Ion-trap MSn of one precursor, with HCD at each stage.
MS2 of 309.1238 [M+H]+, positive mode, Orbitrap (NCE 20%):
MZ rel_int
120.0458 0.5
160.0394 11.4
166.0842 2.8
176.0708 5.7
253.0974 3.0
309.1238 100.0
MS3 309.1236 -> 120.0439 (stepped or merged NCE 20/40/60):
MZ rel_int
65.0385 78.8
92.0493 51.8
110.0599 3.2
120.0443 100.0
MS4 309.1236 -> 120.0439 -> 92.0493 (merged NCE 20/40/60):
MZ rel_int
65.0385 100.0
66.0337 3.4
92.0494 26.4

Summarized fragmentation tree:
C18H17N2O3+ -(C11H11NO2)-> C7H6NO+ -(CO)-> C6H6N+
Formula: C18H16N2O3
Name: N-[4-(8-methyl-4-oxo-4H-3,1-benzoxazin-2-yl)phenyl]propanamide
Smiles: CCC(=O)Nc1ccc(-c2nc3c(C)cccc3c(=O)o2)cc1
